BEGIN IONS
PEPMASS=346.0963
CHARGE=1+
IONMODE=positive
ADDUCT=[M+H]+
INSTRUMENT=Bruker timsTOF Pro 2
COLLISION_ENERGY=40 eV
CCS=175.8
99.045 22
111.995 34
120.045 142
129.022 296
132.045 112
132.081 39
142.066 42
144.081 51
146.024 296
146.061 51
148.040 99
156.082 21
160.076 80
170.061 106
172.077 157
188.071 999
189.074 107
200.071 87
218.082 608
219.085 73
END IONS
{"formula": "C17H16ClN3O3", "smiles": "O=C(Nc1ccc(Cl)cn1)c1ccccc1NC(=O)C1CCOC1"}
